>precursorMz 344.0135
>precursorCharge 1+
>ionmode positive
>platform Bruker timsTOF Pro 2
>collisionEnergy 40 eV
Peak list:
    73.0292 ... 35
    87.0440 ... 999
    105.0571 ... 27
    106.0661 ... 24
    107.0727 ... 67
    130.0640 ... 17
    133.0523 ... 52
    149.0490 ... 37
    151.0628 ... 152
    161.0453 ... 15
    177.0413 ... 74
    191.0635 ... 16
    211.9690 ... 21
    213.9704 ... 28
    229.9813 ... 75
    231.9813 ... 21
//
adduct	[M+H]+
formula	C13H14BrNO5
smiles	Cc1c(NC(=O)C2COCCO2)cc(Br)cc1C(=O)O
